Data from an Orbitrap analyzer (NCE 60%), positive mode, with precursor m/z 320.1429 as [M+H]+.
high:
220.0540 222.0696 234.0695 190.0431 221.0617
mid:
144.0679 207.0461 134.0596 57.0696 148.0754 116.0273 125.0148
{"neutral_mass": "319.1354", "precursor_ion": "C16H22N3O2S+", "fragments": "234.0695 C11H12N3OS+, 222.0696 C10H12N3OS+, 220.0540 C10H10N3OS+", "diagnostic_ions": "57.0696 = butyl cation", "formula": "C16H21N3O2S", "rdbe": "8", "groups": "ketone, methoxy, thioether, benzene ring", "smiles": "COc1ccccc1-c1nnc(SCC(=O)C(C)(C)C)n1C", "name": "1-{[5-(2-methoxyphenyl)-4-methyl-4H-1,2,4-triazol-3-yl]sulfanyl}-3,3-dimethylbutan-2-one"}
